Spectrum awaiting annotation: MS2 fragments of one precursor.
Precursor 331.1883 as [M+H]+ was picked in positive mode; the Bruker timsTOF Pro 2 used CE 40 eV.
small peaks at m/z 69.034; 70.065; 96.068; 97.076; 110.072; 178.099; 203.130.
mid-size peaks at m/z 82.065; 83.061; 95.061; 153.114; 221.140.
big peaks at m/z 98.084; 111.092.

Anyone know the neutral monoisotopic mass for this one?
330.1804
What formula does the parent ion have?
C16H23N6O2+
Dominant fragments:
221.140 C11H17N4O+; 153.114 C7H13N4+; 111.092 C6H11N2+; 98.084 C5H10N2+; 83.061 C4H7N2+
Label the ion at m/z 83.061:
C4H7N2+
Which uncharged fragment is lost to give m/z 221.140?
C5H6N2O
State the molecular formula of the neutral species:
C16H22N6O2
RDBE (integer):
9
What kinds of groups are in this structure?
tertiary amine, piperazine
Structural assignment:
C1CC1c1nc(CN2CCN(Cc3noc(C4CC4)n3)CC2)no1
